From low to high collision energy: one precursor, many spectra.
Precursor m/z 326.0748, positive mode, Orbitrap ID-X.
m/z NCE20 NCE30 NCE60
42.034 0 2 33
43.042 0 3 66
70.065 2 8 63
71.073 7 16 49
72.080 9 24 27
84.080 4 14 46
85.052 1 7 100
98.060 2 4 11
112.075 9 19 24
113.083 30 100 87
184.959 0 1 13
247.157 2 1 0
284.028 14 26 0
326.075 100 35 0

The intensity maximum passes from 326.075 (C15H21BrNO2+) at low energy to 85.052 (C4H7NO+) at high energy.
Question: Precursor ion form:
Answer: [M+H]+
Question: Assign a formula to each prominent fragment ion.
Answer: 284.028 C12H15BrNO2+, 184.959 C7H6BrO+, 113.083 C6H11NO+, 112.075 C6H10NO+, 98.060 C5H8NO+, 85.052 C4H7NO+, 84.080 C5H10N+, 72.080 C4H10N+
Question: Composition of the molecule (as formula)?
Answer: C15H20BrNO2
Question: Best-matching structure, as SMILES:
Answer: CC(C)c1ccc(OCC(=O)N2CCCC2)c(Br)c1
